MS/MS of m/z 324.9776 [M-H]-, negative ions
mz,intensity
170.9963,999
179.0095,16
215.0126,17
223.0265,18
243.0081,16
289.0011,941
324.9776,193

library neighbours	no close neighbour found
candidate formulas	C10H4FN4O6P (-1.1 ppm), C13H8Cl2N2O4 (-3.8 ppm), C9H11O9PS (-3.9 ppm); 49 CHNOPSFCl formulas within 5 ppm
formula	C13H8Cl2N2O4
fragments	289.0011 C13H6ClN2O4-, 170.9963 C6H4ClN2O2-
class	Benzene and substituted derivatives / Anilides
name	niclosamide
smiles	O=C(Nc1ccc([N+](=O)[O-])cc1Cl)c1cc(Cl)ccc1O
instrument	Orbitrap ID-X
collision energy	NCE 30
